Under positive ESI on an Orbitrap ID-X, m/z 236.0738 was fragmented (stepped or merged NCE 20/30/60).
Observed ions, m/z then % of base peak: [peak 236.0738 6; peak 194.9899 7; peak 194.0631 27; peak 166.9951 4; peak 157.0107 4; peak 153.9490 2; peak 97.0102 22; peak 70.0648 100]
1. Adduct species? [M+H-H2O]+
2. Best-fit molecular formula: C12H15NO3S
3. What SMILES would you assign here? C1CCN(C(=O)Cc2ccsc2)C1CC(=O)O
